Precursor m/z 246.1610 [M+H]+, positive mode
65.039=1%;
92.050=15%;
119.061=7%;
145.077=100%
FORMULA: C14H19N3O
FRAGMENTS: 145.077 C9H9N2+, 119.061 C7H7N2+, 92.050 C6H6N+
GROUPS: amide; benzene ring; imidazole
SMILES: CCCCC(=O)NC(C)c1nc2ccccc2[nH]1
INSTRUMENT: Bruker timsTOF Pro 2
COLLISION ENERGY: 40 eV
CCS: 161.3
